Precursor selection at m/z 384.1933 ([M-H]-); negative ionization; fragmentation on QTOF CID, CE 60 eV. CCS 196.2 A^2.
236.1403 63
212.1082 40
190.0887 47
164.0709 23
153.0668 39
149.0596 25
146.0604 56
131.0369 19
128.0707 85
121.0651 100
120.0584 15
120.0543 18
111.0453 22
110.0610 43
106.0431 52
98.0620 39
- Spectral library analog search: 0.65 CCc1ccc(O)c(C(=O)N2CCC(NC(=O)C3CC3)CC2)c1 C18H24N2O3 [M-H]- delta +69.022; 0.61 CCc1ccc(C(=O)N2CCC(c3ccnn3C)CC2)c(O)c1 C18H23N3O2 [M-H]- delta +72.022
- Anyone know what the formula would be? C21H27N3O4
- How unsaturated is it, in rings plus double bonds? 10
- Structure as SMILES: N1(C(=O)c2cc(CC)ccc2O)CCCCC1c1nnc(C2CCOCC2)o1
